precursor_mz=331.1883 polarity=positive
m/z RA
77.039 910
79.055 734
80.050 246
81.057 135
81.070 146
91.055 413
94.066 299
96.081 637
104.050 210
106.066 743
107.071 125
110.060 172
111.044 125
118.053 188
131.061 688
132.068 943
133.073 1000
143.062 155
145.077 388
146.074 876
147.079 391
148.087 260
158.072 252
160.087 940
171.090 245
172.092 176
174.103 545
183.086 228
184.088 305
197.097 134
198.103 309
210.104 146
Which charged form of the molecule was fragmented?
[M+H]+
Which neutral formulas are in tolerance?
C11H25F3N6S (-1.0 ppm), C16H22N6O2 (+1.8 ppm), C16H30N2OS2 (+3.2 ppm), C13H26ClF3N4 (+3.7 ppm), C13H28F2N2O3S (+6.5 ppm); 38 CHNOPSFCl formulas within 10 ppm
Q: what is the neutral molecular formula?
C16H22N6O2
Identify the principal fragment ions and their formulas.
110.060 C6H8NO+; 106.066 C7H8N+; 96.081 C6H10N+; 94.066 C6H8N+; 91.055 C7H7+; 80.050 C5H6N+; 79.055 C6H7+; 77.039 C6H5+
What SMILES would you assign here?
c1cc(-n2nnnc2N2CCCC(O)(CC(=O)NC)C2)ccc1C
Exam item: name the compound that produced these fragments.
2-{3-hydroxy-1-[1-(4-methylphenyl)-1H-1,2,3,4-tetrazol-5-yl]piperidin-3-yl}-N-methylacetamide
Which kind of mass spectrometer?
Bruker timsTOF Pro 2
Energy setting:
60 eV
CCS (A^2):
177.2
